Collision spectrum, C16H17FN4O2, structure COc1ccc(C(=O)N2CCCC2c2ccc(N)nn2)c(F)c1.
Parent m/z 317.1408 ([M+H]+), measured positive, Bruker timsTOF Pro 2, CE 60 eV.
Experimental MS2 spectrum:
77.039(24) "C6H5+"
82.022(5) "C5H3F+"
95.030(37) "C6H4F+"
95.060(22)
97.045(15) "C6H6F+"
110.017(59)
133.064(52)
146.070(5) "C8H8N3+"
146.073(6)
148.089(8)
153.033(18)
153.036(100) "C8H6FO2+"
Ion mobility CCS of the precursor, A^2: 173.0
